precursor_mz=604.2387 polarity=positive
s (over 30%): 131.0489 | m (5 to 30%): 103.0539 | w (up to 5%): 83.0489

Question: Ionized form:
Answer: [M+NH4]+
Question: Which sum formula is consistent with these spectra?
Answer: C30H34O12
Question: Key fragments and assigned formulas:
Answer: 131.0489 C9H7O+, 103.0539 C8H7+
Question: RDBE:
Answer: 14
Question: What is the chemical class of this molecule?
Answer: Cinnamic acids and derivatives / Cinnamic acid esters
Question: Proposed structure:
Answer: OC1C(O)C(COC2OC(C)C(O)C(OC(=O)C=Cc3ccccc3)C2O)OC(OC(=O)C=Cc2ccccc2)C1O
Question: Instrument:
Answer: Orbitrap ID-X
Question: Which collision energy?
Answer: NCE 60
